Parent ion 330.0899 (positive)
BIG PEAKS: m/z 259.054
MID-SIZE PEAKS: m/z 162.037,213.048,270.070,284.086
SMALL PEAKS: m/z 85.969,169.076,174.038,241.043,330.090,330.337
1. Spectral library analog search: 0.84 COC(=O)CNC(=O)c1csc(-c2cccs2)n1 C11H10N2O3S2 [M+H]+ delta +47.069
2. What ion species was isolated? [M+H]+
3. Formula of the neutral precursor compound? C16H15N3O3S
4. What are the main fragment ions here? 284.086 C15H14N3OS+; 270.070 C14H12N3OS+; 213.048 C12H9N2S+
5. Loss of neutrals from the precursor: CH2O2 (formic acid (or H2O + CO)) to 284.086
6. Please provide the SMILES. C(NC(=O)c1csc(-c2cc3ccccc3n2C)n1)C(=O)OC
7. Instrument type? Orbitrap ID-X
8. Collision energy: 30% (normalized)
